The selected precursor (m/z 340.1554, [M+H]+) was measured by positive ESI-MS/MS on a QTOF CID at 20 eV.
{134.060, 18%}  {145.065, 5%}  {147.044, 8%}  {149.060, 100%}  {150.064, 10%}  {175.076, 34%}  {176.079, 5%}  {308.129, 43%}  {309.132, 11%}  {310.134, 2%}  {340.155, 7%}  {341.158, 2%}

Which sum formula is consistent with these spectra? C20H21NO4. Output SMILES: COCc1ccccc1C(=O)NCC1(c2ccc3c(c2)OCO3)CC1.
